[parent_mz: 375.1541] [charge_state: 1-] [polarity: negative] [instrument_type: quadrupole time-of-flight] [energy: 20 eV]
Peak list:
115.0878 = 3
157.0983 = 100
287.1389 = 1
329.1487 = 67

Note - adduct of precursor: [M+HCOO]-. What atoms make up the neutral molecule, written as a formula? C16H21F3N2O2. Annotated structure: FC(F)(F)c1ccc(CCNC(=O)C(NC(C)=O)C(C)C)cc1.
